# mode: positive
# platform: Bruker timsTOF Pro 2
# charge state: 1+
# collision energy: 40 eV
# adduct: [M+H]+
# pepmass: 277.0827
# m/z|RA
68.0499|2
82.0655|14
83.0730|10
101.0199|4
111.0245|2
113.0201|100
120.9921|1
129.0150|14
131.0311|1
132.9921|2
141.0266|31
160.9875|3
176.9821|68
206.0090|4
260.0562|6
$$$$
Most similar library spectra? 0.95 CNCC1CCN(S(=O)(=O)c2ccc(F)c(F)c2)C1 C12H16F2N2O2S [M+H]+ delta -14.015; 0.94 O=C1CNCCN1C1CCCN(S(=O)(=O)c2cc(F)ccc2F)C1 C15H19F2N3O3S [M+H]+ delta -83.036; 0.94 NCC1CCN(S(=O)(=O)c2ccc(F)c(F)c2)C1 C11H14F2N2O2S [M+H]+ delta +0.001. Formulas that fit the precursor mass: C12H18FO2PS (+1.8 ppm), C11H14F2N2O2S (+3.7 ppm), C7H14F2N2O7 (-5.4 ppm); 40 CHNOPSFCl formulas within 10 ppm. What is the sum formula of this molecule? C11H14F2N2O2S. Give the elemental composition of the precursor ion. C11H15F2N2O2S+. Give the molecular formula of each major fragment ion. 176.9821 C6H3F2O2S+; 113.0201 C6H3F2+; 82.0655 C5H8N+. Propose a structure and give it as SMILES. NCC1CCN(S(=O)(=O)c2cc(F)ccc2F)C1.
